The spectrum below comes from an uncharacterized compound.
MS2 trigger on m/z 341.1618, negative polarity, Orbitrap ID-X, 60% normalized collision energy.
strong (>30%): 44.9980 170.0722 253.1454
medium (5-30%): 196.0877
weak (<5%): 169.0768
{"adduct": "[M+HCOO]-", "fragments": "253.1454 C15H17N4-, 196.0877 C12H10N3-, 170.0722 C10H8N3-", "formula": "C17H20N4O", "smiles": "CC(=O)N1CCC(Nc2cc(-c3ccccc3)ncn2)CC1"}
